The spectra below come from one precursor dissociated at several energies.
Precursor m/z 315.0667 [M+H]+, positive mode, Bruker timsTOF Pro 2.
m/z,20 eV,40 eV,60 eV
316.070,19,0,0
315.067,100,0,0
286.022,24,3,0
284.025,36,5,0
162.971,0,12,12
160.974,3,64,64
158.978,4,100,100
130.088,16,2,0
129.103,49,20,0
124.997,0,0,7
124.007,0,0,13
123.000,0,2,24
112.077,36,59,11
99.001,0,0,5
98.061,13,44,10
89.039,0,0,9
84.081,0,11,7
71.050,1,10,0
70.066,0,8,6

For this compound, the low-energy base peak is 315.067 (C14H17Cl2N2O2+) and the high-energy base peak is 158.978 (C7H5Cl2+).
FRAGMENTS: 284.025 C13H12Cl2NO2+; 158.978 C7H5Cl2+; 129.103 C6H13N2O+; 124.007 C7H5Cl+; 123.000 C7H4Cl+; 112.077 C6H10NO+; 98.061 C5H8NO+; 84.081 C5H10N+
FORMULA: C14H16Cl2N2O2
SMILES: CN1CC(NC(=O)Cc2cc(Cl)ccc2Cl)CCC1=O
